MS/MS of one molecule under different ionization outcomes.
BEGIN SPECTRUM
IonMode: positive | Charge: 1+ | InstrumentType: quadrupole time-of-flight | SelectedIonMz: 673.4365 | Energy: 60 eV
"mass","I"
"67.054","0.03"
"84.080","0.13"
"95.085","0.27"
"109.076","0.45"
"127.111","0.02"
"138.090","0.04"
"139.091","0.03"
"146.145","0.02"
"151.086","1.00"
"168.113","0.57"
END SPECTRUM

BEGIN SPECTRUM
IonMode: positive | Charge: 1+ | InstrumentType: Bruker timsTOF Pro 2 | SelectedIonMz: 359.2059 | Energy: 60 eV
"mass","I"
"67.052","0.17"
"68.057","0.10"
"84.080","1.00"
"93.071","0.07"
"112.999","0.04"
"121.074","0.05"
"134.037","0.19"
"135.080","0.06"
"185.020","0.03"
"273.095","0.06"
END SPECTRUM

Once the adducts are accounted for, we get 336.2146 from 673.4365 as [2M+H]+, 336.2167 from 359.2059 as [M+Na]+.
Question: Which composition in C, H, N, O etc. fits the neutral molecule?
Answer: C17H28N4O3
Question: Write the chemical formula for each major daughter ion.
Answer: from the [M+Na]+ precursor, 273.095 C11H14N4NaO3+, 121.074 C5H10N2Na+, 93.071 C7H9+, 84.080 C5H10N+
Question: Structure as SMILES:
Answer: COCCC1(CNC(=O)NC2(c3noc(C)n3)CCCC2)CCC1
Question: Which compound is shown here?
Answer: 3-{[1-(2-methoxyethyl)cyclobutyl]methyl}-1-[1-(5-methyl-1,2,4-oxadiazol-3-yl)cyclopentyl]urea
